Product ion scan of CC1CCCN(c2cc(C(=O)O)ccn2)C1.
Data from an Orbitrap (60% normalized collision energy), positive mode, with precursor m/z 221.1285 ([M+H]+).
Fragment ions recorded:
55.0540 92
66.0335 9
105.0445 7
133.0395 6
139.0501 14
151.0501 100
177.0661 7
